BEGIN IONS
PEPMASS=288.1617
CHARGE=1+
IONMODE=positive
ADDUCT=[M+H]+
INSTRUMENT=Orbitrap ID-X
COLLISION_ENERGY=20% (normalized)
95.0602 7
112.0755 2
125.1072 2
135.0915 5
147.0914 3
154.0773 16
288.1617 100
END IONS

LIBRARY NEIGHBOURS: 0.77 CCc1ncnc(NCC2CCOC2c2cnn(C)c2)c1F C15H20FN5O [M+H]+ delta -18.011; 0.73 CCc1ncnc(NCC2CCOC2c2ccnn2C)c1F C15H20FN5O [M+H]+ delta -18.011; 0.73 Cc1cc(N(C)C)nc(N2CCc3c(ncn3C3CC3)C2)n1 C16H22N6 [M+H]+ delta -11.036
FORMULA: C15H18FN5
FRAGMENTS: 154.0773 C7H9FN3+, 135.0915 C8H11N2+, 95.0602 C5H7N2+
SMILES: Cc1cc(C)nc(C2CN(c3nc(C)nc(C)c3F)C2)n1
